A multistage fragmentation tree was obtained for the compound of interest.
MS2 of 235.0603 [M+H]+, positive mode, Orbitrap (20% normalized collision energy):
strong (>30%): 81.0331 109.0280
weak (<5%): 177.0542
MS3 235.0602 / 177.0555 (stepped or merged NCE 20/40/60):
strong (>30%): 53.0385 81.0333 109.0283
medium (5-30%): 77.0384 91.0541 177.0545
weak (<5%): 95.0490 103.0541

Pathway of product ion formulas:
C12H11O5+, minus C2H2O2 gives C10H9O3+
formula: C12H10O5
name: Cirsiumaldehyde
smiles: O=Cc1ccc(COCc2ccc(C=O)o2)o1
